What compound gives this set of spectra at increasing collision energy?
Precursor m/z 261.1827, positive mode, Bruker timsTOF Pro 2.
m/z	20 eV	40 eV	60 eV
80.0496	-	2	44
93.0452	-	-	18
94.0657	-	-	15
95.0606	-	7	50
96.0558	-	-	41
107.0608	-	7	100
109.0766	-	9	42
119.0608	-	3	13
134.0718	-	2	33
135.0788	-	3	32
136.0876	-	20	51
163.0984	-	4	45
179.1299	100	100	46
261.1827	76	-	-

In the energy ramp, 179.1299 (C9H15N4+) starts as the base peak and 107.0608 (C6H7N2+) ends as it.
{"adduct": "[M+H]+", "fragments": "179.1299 C9H15N4+, 163.0984 C8H11N4+, 136.0876 C7H10N3+, 135.0788 C7H9N3+, 134.0718 C7H8N3+, 119.0608 C7H7N2+, 109.0766 C6H9N2+, 107.0608 C6H7N2+", "formula": "C13H20N6", "smiles": "Cc1cnn(CCNc2nc(C)cc(N(C)C)n2)c1"}
